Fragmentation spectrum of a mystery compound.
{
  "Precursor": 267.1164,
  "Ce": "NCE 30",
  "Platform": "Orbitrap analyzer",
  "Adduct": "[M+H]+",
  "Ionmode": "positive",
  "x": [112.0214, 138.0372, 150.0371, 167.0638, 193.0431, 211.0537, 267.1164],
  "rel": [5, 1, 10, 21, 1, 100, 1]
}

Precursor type [M+H]+; M(neutral) = 267.1164 - 1.0073 = 266.1091 Da.
The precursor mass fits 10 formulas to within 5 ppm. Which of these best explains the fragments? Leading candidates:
C13H18N2O2S +0.8 ppm, 100%
C13H15F5 -1.0 ppm, 72%
C21H14 -1.6 ppm, 72%
C12H20ClFO3 +2.3 ppm, 88%
Note: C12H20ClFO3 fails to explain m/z 150.0371, but C13H18N2O2S accounts for it as C8H8NS+.
Since C13H18N2O2S explains more fragment intensity than any rival, it was chosen (+0.8 ppm, RDBE 6).
Fragment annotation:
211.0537 C9H11N2O2S+, loss of butene (C4H8)
167.0638 C8H11N2S+, loss of C5H8O2 (Boc group as isobutene + CO2)
150.0371 C8H8NS+, loss of C5H11NO2
112.0214 C5H6NS+, loss of C8H13NO2
Assign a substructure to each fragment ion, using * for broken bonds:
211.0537 *OC(=O)N1CC(Sc2ccccn2)C1
167.0638 *N1CC(Sc2ccccn2)C1
150.0371 *CC(C*)Sc1ccccn1
112.0214 *Sc1ccccn1
Identification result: TERT-BUTYL 3-(PYRIDIN-2-YLTHIO)AZETIDINE-1-CARBOXYLATE (C13H18N2O2S) with SMILES CC(C)(C)OC(=O)N1CC(Sc2ccccn2)C1.
